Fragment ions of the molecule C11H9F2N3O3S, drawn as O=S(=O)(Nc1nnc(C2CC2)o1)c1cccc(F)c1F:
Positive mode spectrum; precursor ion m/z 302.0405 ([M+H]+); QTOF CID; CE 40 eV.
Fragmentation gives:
**strong** 113.0200 [C6H3F2+],141.0266
**medium** 81.0452 [C4H5N2+],82.0530 [C4H6N2+],124.0510 [C5H6N3O+],125.0583,176.9821 [C6H3F2O2S+]
**weak** 132.9922
Ion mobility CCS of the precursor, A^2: 159.7
